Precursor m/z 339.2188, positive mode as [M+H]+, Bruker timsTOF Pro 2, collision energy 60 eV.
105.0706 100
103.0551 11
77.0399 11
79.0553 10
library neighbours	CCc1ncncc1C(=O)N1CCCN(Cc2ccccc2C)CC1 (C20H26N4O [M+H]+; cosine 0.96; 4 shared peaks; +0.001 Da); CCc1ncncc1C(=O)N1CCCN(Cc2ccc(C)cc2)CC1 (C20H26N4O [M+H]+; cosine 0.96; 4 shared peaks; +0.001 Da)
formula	C20H26N4O
precursor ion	C20H27N4O+
fragments	105.0706 C8H9+; 103.0551 C8H7+; 79.0553 C6H7+; 77.0399 C6H5+
smiles	Cc1cccc(CN2CCCCC2C(=O)NCc2ccnc(C)n2)c1
name	1-[(3-methylphenyl)methyl]-N-[(2-methylpyrimidin-4-yl)methyl]piperidine-2-carboxamide
